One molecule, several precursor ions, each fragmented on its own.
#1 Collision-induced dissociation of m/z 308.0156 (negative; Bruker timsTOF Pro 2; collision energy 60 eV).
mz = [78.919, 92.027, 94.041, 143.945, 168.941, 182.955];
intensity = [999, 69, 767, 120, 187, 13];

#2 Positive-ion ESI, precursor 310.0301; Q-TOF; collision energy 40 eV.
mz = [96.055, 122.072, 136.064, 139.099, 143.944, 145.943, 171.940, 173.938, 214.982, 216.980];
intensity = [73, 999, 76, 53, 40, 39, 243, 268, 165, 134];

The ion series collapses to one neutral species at 309.0229 from 308.0156 as [M-H]-, 309.0228 from 310.0301 as [M+H]+.
Question: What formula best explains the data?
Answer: C11H12BrN5O
Question: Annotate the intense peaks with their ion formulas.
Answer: from the [M+H]+ precursor, 214.982 C7H8BrN2O+; 171.940 C5H3BrNO+; 139.099 C6H11N4+; 122.072 C6H8N3+; 96.055 C4H6N3+
Question: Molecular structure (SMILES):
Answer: O=C(NCCNc1ncccn1)c1cc(Br)c[nH]1
Question: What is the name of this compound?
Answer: 4-bromo-N-{2-[(pyrimidin-2-yl)amino]ethyl}-1H-pyrrole-2-carboxamide
